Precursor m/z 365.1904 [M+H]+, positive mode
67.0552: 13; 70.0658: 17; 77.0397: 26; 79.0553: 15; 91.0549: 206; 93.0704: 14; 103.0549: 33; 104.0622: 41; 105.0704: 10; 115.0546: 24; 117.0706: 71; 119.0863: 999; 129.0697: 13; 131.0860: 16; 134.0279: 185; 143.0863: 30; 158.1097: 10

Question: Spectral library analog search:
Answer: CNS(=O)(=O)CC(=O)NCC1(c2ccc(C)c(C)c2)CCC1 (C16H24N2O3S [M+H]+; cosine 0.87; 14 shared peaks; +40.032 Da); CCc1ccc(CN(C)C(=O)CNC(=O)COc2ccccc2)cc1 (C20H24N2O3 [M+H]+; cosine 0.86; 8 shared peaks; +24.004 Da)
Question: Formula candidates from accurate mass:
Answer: C19H26ClFN4 (+0.3 ppm), C16H26F6O2 (-1.6 ppm), C19H28N2O3S (+2.9 ppm); 55 CHNOPSFCl formulas within 10 ppm
Question: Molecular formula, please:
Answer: C19H28N2O3S
Question: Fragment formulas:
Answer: 134.0279 C4H8NO2S+; 119.0863 C9H11+; 117.0706 C9H9+; 104.0622 C8H8+; 91.0549 C7H7+
Question: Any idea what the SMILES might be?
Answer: Cc1ccc(C2(CNC(=O)CCN3CCCS3(=O)=O)CCC2)cc1C
Question: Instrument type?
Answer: Bruker timsTOF Pro 2
Question: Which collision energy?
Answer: 60 eV
Question: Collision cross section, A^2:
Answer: 188.4
